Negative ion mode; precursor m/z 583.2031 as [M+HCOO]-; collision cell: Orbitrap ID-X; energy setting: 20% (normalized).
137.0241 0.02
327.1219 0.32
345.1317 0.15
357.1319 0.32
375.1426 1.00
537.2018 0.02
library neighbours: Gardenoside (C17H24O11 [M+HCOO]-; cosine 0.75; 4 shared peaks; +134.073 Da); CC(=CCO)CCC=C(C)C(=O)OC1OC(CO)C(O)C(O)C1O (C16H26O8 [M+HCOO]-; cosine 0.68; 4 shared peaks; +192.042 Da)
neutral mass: 538.2050
formula: C26H34O12
precursor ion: C27H35O14-
groups: phenol, alcohol, methoxy, glycoside, benzene ring
smiles: COc1cc(C(O)C2COC(c3ccc(OC4OC(CO)C(O)C(O)C4O)c(OC)c3)C2CO)ccc1O
name: challenge-125
reported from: Saussurea laniceps
